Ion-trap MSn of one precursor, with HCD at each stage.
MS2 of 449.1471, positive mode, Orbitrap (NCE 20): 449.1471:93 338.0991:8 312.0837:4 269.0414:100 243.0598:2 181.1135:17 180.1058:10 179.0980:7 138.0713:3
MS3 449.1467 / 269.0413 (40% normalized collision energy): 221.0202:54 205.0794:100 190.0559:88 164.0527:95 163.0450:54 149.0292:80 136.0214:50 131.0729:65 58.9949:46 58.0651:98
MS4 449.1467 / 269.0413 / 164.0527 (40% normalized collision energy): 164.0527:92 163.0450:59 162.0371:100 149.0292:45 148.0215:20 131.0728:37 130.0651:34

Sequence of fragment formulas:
C21H26FN4O2S2+, minus C10H13FN2 gives C11H13N2O2S2+
ADDUCT	[M+H]+
FORMULA	C21H25FN4O2S2
SMILES	Cc1[nH]nc(-c2c(C)sc(C)c2S(=O)(=O)N2CCN(c3ccccc3F)CC2)c1C
NAME	1-{[4-(3,4-DIMETHYL-1H-PYRAZOL-5-YL)-2,5-DIMETHYLTHIOPHEN-3-YL]SULFONYL}-4-(2-FLUOROPHENYL)PIPERAZINE
